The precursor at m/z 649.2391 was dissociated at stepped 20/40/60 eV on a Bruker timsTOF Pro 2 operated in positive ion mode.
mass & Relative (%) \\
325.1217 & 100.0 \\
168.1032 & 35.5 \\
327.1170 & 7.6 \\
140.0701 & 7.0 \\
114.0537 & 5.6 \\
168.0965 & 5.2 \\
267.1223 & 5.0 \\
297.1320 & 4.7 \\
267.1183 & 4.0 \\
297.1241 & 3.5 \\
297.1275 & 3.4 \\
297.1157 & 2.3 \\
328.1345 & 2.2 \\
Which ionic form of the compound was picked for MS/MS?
[2M+H]+
Neutral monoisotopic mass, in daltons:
324.1144
Provide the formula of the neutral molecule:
C15H20N2O4S
Which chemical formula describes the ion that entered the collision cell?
C30H41N4O8S2+
Groups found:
lactone; tertiary amine; sulfonamide; benzene ring; piperidine
Canonical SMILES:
O=C1OCCC1N1CCCC(NS(=O)(=O)c2ccccc2)C1
Name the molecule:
N-[1-(2-oxooxolan-3-yl)piperidin-3-yl]benzenesulfonamide
